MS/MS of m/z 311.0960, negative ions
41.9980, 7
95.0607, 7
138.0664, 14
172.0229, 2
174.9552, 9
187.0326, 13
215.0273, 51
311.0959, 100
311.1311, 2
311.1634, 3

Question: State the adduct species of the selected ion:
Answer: [M-H]-
Question: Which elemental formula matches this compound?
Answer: C16H16N4OS
Question: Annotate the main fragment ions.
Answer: 215.0273 C11H7N2OS-; 187.0326 C10H7N2S-; 138.0664 C6H8N3O-
Question: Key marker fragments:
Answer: 41.9980 = cyanate
Question: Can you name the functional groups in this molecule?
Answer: amide; pyridine; thiophene; pyrazole
Question: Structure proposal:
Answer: Cc1cc(C(=O)NCc2cccnc2-c2ccsc2)n(C)n1
Question: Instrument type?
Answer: Orbitrap ID-X
Question: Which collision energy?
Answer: NCE 20%
